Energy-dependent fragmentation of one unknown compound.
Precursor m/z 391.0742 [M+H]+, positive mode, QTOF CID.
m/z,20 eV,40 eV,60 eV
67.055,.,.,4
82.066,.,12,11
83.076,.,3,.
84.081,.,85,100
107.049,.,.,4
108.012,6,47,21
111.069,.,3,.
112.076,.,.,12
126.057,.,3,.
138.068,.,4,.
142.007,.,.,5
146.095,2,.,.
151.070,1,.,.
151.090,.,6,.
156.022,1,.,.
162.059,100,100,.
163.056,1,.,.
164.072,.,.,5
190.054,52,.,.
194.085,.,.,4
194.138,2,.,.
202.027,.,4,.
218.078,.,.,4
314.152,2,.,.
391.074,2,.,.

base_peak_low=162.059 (C6H12NO2S+); base_peak_high=84.081 (C5H10N+)
- Key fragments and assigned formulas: 190.054 C7H12NO3S+; 162.059 C6H12NO2S+; 112.076 C6H10NO+; 108.012 C2H6NO2S+; 84.081 C5H10N+; 82.066 C5H8N+
- Anyone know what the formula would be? C15H19ClN2O6S
- Proposed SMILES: CS(=O)(=O)N1CCC(C(=O)Nc2ccc(OCC(=O)O)c(Cl)c2)CC1
